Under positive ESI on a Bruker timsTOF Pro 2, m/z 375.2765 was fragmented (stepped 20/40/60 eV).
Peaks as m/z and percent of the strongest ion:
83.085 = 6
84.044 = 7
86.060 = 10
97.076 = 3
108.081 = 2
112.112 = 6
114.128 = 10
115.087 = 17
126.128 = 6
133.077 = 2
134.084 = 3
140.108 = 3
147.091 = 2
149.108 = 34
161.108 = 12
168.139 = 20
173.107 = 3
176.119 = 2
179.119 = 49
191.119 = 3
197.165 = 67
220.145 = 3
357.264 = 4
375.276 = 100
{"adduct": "[M+H]+", "formula": "C21H34N4O2", "rdbe": "7", "smiles": "CN(CCC(=O)N1CCc2c(ncn2C)C12CCOCC2)C1CCCCC1"}
